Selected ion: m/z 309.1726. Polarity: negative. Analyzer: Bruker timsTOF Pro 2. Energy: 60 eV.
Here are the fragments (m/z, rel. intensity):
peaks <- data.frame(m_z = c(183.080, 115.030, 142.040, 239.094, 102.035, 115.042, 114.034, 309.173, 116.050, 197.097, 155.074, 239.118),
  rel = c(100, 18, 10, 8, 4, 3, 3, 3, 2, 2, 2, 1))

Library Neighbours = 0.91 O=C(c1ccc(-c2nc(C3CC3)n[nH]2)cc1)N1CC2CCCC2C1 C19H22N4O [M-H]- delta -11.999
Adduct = [M-H]-
Candidate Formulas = C18H22N4O (+1.7 ppm), C18H30S2 (+3.2 ppm), C11H27N4O4P (+9.3 ppm); 23 CHNOPSFCl formulas within 10 ppm
Formula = C18H22N4O
Fragments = 239.094 C13H11N4O-, 183.080 C13H11O-, 142.040 C8H4N3-
Smiles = O=C(c1ccc(-c2nc(C3CC3)n[nH]2)cc1)N1CCCCCC1
Name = 1-[4-(3-cyclopropyl-1H-1,2,4-triazol-5-yl)benzoyl]azepane
